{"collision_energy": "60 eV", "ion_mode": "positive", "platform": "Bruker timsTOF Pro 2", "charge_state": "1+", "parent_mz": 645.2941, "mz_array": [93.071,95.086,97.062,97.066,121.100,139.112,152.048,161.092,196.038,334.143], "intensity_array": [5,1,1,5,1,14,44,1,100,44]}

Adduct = [2M+Na]+
Formula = C19H21NO3
Groups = ester, benzene ring, pyridine
Smiles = CC1(C)C2OCCCC2C1OC(=O)c1nccc2ccccc12
